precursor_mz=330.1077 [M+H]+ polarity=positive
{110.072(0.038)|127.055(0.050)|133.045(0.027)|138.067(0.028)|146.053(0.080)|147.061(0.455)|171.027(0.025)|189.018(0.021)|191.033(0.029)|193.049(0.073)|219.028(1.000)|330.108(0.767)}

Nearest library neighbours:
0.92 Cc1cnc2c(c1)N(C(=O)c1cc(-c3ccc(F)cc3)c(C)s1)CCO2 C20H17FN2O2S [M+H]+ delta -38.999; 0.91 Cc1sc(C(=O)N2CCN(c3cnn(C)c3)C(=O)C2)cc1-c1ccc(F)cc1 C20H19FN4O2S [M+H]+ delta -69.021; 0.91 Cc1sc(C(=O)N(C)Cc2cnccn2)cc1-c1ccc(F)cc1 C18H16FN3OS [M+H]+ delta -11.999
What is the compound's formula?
C17H16FN3OS
Product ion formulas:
219.028 C12H8FOS+, 193.049 C11H10FS+
Which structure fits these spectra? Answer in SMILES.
CCn1cc(NC(=O)c2cc(-c3ccc(F)cc3)c(C)s2)cn1
Structure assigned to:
N-(1-ethyl-1H-pyrazol-4-yl)-4-(4-fluorophenyl)-5-methylthiophene-2-carboxamide
Instrument:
Bruker timsTOF Pro 2
Which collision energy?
stepped 20/40/60 eV
CCS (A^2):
189.8
